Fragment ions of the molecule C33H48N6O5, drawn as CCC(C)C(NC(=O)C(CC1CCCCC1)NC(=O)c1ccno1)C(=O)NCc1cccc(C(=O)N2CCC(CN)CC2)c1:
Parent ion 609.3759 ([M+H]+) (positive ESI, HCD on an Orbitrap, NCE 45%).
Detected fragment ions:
Product m/z, Abund
69.070, 7
86.096, 100
96.081, 43
98.097, 6
109.101, 3
119.049, 20
134.060, 27
214.123, 26
221.129, 6
231.150, 41
248.176, 51
265.155, 5
